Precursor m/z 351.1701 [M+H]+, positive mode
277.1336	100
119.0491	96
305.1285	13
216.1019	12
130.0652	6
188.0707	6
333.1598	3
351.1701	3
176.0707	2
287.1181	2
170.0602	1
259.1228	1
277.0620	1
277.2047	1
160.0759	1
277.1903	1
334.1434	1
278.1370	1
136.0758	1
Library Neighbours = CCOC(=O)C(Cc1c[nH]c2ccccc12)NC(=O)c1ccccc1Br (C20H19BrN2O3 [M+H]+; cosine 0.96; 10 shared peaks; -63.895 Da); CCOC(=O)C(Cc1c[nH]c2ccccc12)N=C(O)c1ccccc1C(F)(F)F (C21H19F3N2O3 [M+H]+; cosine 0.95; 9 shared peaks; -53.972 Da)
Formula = C21H22N2O3
Fragments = 305.1285 C19H17N2O2+, 277.1336 C18H17N2O+, 119.0491 C8H7O+
Neutral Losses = C2H6O (ethanol) to 305.1285
Rdbe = 12
Smiles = CCOC(=O)C(Cc1c[nH]c2ccccc12)NC(=O)c1ccc(C)cc1
Instrument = Orbitrap ID-X
Collision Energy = NCE 20%
